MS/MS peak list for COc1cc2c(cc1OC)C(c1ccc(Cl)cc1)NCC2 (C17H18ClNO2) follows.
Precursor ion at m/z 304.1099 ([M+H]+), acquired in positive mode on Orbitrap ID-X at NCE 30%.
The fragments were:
- abundant (30-100%): 125.015 [C7H6Cl+]
- less abundant (5-30%): 161.083 [C10H11NO+] / 165.091 [C10H13O2+] / 179.094 [C10H13NO2+] / 252.114 / 256.065 [C16H13ClO+] / 275.083 [C16H16ClO2+] / 287.083 [C17H16ClO2+] / 304.109 [C17H19ClNO2+]
- low abundance (0-5%): 140.026 [C7H7ClN+] / 149.015 [C9H6Cl+] / 192.102 [C11H14NO2+]
